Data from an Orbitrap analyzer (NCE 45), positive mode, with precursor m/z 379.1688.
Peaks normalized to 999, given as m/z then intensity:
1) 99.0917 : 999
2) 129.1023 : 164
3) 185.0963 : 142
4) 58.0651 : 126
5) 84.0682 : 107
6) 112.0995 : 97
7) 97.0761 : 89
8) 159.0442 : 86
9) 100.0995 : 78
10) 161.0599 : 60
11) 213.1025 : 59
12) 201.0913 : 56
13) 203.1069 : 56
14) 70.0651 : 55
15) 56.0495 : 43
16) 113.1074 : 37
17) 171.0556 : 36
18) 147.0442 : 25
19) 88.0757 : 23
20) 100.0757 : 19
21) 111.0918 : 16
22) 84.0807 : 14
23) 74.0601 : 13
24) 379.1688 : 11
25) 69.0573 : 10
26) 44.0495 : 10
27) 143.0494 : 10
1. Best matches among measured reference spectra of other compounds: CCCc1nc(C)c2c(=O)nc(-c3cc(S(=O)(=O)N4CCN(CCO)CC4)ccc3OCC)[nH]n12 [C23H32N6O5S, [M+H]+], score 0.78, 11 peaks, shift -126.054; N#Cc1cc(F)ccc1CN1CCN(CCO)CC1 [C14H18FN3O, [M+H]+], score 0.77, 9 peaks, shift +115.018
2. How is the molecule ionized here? [M+H]+
3. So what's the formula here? C19H26N2O4S
4. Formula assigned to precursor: C19H27N2O4S+
5. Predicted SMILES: CCCOc1ccc2cc(S(=O)(=O)N3CCN(CCO)CC3)ccc2c1
